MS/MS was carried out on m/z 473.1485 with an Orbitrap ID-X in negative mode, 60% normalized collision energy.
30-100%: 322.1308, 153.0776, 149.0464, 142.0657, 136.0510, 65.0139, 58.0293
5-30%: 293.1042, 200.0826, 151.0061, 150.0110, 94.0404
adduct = [M-H]-
formula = C25H23ClN6O2
smiles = O=C(CCCc1nnc2c(=O)n(-c3ccc(Cl)cc3)ccn12)NCCc1c[nH]c2ccccc12
name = 4-[7-(4-CHLOROPHENYL)-8-OXO-7H,8H-[1,2,4]TRIAZOLO[4,3-A]PYRAZIN-3-YL]-N-[2-(1H-INDOL-3-YL)ETHYL]BUTANAMIDE
